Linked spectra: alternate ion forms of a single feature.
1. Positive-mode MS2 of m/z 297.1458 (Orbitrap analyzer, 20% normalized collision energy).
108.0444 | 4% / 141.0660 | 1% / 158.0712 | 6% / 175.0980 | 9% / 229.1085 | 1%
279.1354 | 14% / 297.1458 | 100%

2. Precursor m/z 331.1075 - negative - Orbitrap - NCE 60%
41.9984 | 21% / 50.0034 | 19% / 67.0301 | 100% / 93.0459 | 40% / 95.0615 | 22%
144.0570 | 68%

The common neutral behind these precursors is 296.1385 from 297.1458 as [M+H]+; 296.1381 from 331.1075 as [M+Cl]-.
formula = C15H16N6O
fragments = from the [M+Cl]- precursor, 144.0570 C8H6N3-, 95.0615 C5H7N2-, 93.0459 C5H5N2-, 67.0301 C3H3N2-, 41.9984 CNO-
smiles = CCc1cc(C(=O)NCc2cccnc2-n2ccnc2)n[nH]1
